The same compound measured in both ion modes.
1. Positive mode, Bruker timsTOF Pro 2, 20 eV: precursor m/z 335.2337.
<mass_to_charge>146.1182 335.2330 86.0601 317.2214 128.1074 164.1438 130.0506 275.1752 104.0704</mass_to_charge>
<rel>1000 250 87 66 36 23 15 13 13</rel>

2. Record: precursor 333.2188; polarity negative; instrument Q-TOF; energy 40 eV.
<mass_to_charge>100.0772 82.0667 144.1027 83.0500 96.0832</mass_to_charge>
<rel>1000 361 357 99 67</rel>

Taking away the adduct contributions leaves 334.2264 from 335.2337 as [M+H]+, 334.2261 from 333.2188 as [M-H]-.
Question: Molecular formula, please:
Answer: C19H30N2O3
Question: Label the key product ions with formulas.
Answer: from the [M+H]+ precursor, 317.2214 C19H29N2O2+; 146.1182 C7H16NO2+; 128.1074 C7H14NO+; 86.0601 C4H8NO+
Question: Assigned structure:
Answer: CC(O)CC1COCCN1C(=O)NCC(C)(C)Cc1ccccc1
